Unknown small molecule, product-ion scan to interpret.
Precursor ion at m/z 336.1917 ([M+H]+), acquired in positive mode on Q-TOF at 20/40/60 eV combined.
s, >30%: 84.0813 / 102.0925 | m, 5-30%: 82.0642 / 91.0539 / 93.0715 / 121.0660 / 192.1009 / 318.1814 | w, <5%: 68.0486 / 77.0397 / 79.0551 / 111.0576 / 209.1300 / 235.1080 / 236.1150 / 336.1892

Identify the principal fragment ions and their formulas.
318.1814 C17H24N3O3+, 192.1009 C11H14NO2+, 121.0660 C8H9O+, 102.0925 C5H12NO+, 93.0715 C7H9+, 91.0539 C7H7+, 84.0813 C5H10N+, 82.0642 C5H8N+
Which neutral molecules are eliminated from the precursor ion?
H2O (water) to 318.1814
Candidate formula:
C17H25N3O4
Please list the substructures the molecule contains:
amide; alcohol; urea; benzene ring; pyrrolidine
What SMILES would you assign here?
CN(C)C(=O)COc1cccc(CNC(=O)N2CCC(C)(O)C2)c1
